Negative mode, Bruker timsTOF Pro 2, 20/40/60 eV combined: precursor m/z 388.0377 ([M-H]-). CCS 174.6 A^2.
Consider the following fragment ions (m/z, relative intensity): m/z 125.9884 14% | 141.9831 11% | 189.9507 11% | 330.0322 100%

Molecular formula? C14H16ClN3O6S. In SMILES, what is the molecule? O=C(O)COc1ccc(S(=O)(=O)N2CCN3C(=O)NCC3C2)cc1Cl.
